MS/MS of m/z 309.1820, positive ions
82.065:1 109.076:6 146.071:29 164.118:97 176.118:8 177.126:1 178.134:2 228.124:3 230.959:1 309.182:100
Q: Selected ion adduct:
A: [M+H]+
Q: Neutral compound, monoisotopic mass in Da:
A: 308.1749
Q: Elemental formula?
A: C17H20N6
Q: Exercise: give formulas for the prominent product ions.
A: 176.118 C10H14N3+, 164.118 C9H14N3+, 146.071 C8H8N3+, 109.076 C6H9N2+
Q: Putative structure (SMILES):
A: Cn1cncc1C1CCN(Cc2ccnc3nccnc23)CC1
Q: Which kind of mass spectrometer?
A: Orbitrap ID-X
Q: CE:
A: NCE 20%
